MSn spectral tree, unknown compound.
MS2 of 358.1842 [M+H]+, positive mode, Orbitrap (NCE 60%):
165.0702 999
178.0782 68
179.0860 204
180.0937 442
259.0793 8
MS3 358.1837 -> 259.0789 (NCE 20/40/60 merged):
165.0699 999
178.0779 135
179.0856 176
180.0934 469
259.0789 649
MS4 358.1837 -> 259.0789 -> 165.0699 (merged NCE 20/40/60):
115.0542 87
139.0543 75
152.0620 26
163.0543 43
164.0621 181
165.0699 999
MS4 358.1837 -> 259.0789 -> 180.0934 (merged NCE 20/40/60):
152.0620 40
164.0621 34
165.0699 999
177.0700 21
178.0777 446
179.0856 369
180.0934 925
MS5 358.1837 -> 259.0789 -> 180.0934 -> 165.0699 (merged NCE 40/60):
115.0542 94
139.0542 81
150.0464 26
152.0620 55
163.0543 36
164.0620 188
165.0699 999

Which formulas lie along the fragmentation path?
C21H28NO2S+ -(C6H13N)-> C15H15O2S+ -(CH3O2S)-> C14H12+ -(CH3)-> C13H9+
Question: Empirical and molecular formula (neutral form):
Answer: C21H27NO2S
Question: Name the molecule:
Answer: N-[(3-methanesulfonylphenyl)(4-methylphenyl)methyl]cyclohexanamine
Question: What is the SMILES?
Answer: Cc1ccc(C(NC2CCCCC2)c2cccc(S(C)(=O)=O)c2)cc1
